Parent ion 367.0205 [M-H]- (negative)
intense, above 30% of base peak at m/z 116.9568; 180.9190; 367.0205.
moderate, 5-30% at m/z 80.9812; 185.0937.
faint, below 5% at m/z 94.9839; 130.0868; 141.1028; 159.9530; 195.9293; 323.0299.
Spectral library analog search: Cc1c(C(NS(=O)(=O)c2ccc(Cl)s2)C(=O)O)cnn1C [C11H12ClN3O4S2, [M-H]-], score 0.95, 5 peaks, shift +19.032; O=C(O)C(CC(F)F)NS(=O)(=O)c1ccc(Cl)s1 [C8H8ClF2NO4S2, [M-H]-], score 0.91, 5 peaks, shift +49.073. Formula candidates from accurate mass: C12H17ClN2O5S2 (+2.8 ppm), C10H11ClF6N4S (-5.3 ppm), C23H9FO2S (-8.0 ppm), C11H16ClF3O6S (-8.3 ppm), C17H9ClN4O4 (-9.4 ppm); 186 CHNOPSFCl formulas within 10 ppm. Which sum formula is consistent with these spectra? C12H17ClN2O5S2. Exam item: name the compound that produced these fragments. (2S)-2-[2-(5-chlorothiophene-2-sulfonamido)acetamido]hexanoic acid. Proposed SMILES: c1(S(=O)(=O)NCC(=O)NC(CCCC)C(=O)O)ccc(Cl)s1. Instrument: Bruker timsTOF Pro 2. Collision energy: stepped 20/40/60 eV. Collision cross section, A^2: 179.4.
